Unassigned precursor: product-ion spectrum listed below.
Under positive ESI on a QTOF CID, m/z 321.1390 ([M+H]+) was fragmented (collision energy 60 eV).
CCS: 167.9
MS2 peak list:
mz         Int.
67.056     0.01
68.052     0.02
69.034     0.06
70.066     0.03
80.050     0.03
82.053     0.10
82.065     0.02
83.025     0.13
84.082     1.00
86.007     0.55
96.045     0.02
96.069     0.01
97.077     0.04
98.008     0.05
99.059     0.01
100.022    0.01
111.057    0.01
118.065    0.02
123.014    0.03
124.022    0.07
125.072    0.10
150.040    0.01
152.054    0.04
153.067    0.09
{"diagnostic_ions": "84.082 = tetrahydropyridinium (piperidine type)", "formula": "C15H20N4O2S", "groups": "amide, piperidine, thiazole", "smiles": "Cc1noc(CCCC(=O)N2CCCCC2c2nccs2)n1", "name": "4-(3-methyl-1,2,4-oxadiazol-5-yl)-1-[2-(1,3-thiazol-2-yl)piperidin-1-yl]butan-1-one"}
